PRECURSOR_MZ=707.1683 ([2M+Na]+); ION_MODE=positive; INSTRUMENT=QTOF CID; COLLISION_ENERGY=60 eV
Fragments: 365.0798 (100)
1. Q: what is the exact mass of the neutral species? 342.0899
2. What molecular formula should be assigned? C15H14N6O2S
